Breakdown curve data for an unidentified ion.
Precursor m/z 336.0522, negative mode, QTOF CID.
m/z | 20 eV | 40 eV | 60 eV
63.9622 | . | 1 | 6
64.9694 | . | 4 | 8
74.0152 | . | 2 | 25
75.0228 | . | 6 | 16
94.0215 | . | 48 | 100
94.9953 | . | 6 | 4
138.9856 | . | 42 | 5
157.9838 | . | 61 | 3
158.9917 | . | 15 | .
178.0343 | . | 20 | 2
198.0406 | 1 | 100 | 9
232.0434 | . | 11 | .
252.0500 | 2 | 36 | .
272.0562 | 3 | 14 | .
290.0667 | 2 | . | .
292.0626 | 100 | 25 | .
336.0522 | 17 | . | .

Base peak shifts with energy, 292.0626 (C12H13F3NO2S-) first, then 94.0215 (C6H3F-) at the top of the ramp.
Fragmented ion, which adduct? [M-H]-
Chemical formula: C13H14F3NO4S
Output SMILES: CC1(CC(F)F)CN(S(=O)(=O)c2ccc(C(=O)O)cc2F)C1
